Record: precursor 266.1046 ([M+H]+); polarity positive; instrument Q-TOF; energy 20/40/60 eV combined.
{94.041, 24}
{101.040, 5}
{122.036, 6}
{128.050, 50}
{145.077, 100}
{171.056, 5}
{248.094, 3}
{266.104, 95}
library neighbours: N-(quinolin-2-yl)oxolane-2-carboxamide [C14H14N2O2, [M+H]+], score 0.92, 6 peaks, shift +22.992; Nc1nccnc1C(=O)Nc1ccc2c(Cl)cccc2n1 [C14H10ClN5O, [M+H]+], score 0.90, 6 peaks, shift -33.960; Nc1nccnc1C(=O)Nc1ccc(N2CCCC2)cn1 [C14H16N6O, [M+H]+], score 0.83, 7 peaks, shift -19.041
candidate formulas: C6H13ClFN9 (+2.6 ppm), C14H11N5O (+3.6 ppm), C14H19NS2 (+5.4 ppm), C13H15NO5 (+8.7 ppm), C11H21ClNO2P (-9.5 ppm); 19 CHNOPSFCl formulas within 10 ppm
formula: C14H11N5O
smiles: Nc1nccnc1C(=O)Nc1ccc2ccccc2n1
